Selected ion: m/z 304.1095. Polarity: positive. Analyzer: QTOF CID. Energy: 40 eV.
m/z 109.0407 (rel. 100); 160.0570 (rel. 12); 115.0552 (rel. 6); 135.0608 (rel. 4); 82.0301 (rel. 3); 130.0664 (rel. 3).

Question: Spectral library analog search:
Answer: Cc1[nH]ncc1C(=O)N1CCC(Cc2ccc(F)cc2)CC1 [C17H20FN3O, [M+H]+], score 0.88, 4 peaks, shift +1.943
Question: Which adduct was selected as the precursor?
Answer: [M+H]+
Question: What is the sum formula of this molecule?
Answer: C15H14FN3O3
Question: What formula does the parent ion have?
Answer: C15H15FN3O3+
Question: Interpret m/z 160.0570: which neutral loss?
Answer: C5H8N2O3
Question: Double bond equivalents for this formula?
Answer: 10
Question: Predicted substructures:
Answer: carboxylic acid; amide; benzene ring; pyrazole; aryl fluoride
Question: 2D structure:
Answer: Cn1cc(C(=O)N2CCc3cc(F)c(C(=O)O)cc3C2)cn1
